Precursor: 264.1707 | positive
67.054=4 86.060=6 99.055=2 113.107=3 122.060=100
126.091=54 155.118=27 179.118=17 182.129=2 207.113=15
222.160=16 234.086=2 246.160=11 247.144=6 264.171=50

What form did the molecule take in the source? [M+H]+. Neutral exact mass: 263.1634. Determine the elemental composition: C14H21N3O2. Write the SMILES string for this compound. CC1(C)CC(=O)NCCN1Cc1ncc(C2CC2)o1. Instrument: Orbitrap ID-X. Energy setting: 20% (normalized).
